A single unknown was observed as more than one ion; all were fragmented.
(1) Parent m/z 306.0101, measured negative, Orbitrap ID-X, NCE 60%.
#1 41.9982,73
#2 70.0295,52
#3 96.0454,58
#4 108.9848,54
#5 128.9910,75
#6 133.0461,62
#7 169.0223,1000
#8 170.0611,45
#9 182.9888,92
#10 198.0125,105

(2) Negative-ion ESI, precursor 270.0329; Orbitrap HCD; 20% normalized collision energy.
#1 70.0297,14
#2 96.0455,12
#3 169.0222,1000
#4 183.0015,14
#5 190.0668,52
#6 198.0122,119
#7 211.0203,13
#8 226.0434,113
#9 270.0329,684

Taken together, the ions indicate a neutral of 271.0407 from 306.0101 as [M+Cl]-, 271.0402 from 270.0329 as [M-H]-.
Question: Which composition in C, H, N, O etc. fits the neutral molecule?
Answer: C12H11ClFNO3
Question: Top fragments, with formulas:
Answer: from the [M+Cl]- precursor, 198.0125 C9H6ClFNO-; 182.9888 C8H3ClFNO-; 169.0223 C9H7ClF-; 128.9910 C6H3ClF-; 41.9982 CNO-
Question: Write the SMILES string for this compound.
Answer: CN1C(=O)CC(C(=O)O)C1c1ccc(Cl)c(F)c1
